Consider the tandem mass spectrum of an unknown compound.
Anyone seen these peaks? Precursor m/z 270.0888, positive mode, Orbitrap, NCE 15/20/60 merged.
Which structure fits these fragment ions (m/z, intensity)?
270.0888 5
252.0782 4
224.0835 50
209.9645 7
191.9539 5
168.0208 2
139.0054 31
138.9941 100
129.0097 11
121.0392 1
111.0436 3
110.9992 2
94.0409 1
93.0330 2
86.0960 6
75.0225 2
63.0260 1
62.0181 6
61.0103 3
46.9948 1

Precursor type [M+H]+; M(neutral) = 270.0888 - 1.0073 = 269.0815 Da.
Mass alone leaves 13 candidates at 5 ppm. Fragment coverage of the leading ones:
C12H16NO4P -0.6 ppm, 77%
C11H12FN3O4 +1.3 ppm, 77%
C13H16ClNO3 -1.3 ppm, 77%
C6H13ClFN7O2 +4.4 ppm, 51%
The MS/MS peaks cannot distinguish C13H16ClNO3 from C12H16NO4P. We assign C13H16ClNO3 (-1.3 ppm error, RDBE 6).
Key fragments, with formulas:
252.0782 C13H15ClNO2+, loss of water (H2O)
224.0835 C12H15ClNO+, loss of formic acid (or H2O + CO) (CH2O2)
138.9941 C7H4ClO+, loss of C6H13NO2
86.0960 C5H12N+, loss of C8H5ClO3; leucine/isoleucine immonium
Matched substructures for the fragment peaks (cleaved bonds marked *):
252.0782 *C(=O)C(CC(C)C)NC(=O)c1ccccc1Cl
224.0835 *C(CC(C)C)NC(=O)c1ccccc1Cl
138.9941 *C(=O)c1ccccc1Cl
86.0960 *NC(*)CC(C)C
The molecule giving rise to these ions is CC(C)CC(NC(=O)c1ccccc1Cl)C(=O)O (C13H16ClNO3).
